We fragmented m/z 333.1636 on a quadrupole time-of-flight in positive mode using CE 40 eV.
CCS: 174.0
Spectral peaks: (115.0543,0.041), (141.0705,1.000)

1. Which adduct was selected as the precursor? [M+H]+
2. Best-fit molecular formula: C18H24N2O2S
3. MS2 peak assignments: 141.0705 C11H9+
4. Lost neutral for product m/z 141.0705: C7H16N2O2S
5. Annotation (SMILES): CN(C1CCN(Cc2cccc3ccccc23)CC1)S(C)(=O)=O
